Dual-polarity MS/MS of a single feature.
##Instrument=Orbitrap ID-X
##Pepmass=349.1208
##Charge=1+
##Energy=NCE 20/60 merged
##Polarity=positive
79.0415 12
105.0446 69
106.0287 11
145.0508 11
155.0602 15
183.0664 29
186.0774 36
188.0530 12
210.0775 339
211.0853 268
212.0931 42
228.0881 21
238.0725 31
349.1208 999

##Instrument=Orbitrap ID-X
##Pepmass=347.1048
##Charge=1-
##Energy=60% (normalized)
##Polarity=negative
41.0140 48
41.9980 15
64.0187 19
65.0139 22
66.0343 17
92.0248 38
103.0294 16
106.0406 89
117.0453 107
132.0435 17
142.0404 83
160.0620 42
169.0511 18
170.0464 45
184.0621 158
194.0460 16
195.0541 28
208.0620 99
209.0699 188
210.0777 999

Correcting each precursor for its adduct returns 348.1135 from 349.1208 as [M+H]+, 348.1121 from 347.1048 as [M-H]-.
formula	C18H13FN6O
fragments	from the [M+H]+ precursor, 238.0725 C12H8N5O+, 212.0931 C11H10N5+, 210.0775 C11H8N5+
smiles	Cc1c(C(=O)Nc2ccc(F)cc2)cnc2nc(-c3cccnc3)nn12
name	N-(4-fluorophenyl)-7-methyl-2-(3-pyridinyl)[1,2,4]triazolo[1,5-a]pyrimidine-6-carboxamide
